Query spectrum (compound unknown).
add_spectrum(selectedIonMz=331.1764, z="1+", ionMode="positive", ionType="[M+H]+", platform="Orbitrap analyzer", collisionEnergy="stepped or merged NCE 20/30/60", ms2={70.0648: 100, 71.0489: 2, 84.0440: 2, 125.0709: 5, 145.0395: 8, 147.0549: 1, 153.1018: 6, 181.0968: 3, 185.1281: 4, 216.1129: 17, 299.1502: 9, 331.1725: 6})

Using [M+H]+, the arithmetic 331.1764 - 1.0073 gives 330.1691 Da for M.
Formula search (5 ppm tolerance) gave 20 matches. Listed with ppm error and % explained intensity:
C17H22N4O3 -0.2 ppm, 100%
C13H26F3N2O2P +2.2 ppm, 85%
C11H23N8O2P +2.9 ppm, 95%
C14H23FN4O4 -3.7 ppm, 83%
C10H19FN10O2 +4.5 ppm, 90%
C17H22N4O3 is favoured by the fragmentation data (-0.2 ppm; RDBE 9).
Fragments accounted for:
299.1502 C16H19N4O2+, loss of methanol (CH4O)
216.1129 C12H14N3O+, loss of C5H9NO2
185.1281 C9H17N2O2+, loss of C8H6N2O
153.1018 C8H13N2O+, loss of C9H10N2O2
145.0395 C8H5N2O+, loss of C9H18N2O2
125.0709 C6H9N2O+, loss of C11H14N2O2
70.0648 C4H8N+, loss of C13H15N3O3; pyrrolinium (proline/pyrrolidine immonium)
Q: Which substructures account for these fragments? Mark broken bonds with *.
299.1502 *CCCNC(=O)N1CCCC1c1nc(-c2ccccc2)no1
216.1129 *N1CCCC1c1nc(-c2ccccc2)no1
185.1281 *C1CCCN1C(=O)NCCCOC
153.1018 *CCCNC(=O)N1CCCC1*
Assigned: N-(3-methoxypropyl)-2-(3-phenyl-1,2,4-oxadiazol-5-yl)pyrrolidine-1-carboxamide / C17H22N4O3 / C1CCC(c2nc(-c3ccccc3)no2)N1C(=O)NCCCOC
